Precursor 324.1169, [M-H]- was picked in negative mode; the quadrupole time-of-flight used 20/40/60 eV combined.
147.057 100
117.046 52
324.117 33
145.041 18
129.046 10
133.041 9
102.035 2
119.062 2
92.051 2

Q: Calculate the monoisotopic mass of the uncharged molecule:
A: 325.1238
Q: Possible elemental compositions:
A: C15H17F2N3O3 (+1.2 ppm), C13H22F2NO4P (-3.9 ppm), C12H24ClN3O3S (+4.6 ppm), C16H24NO2PS (-7.3 ppm); 47 CHNOPSFCl formulas within 10 ppm
Q: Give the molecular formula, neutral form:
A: C15H17F2N3O3
Q: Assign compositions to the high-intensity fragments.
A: 147.057 C8H7N2O-, 133.041 C7H5N2O-, 129.046 C8H5N2-, 117.046 C7H5N2-
Q: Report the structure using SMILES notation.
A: O=C1CN(C(=O)CN2CC(F)(F)CC2CO)c2ccccc2N1
